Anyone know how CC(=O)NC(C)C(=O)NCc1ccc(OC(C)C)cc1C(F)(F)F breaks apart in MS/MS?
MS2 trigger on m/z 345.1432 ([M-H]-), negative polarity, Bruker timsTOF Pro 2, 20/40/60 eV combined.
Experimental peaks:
STRONG, >30%: m/z 149.0285, 160.0141, 177.0230, 303.1332, 345.1436
MEDIUM, 5-30%: m/z 129.0221, 157.0170, 168.0271, 186.0173, 203.0686, 220.0778
WEAK, <5%: m/z 68.9957, 131.0368, 140.0067, 188.0334, 325.1358
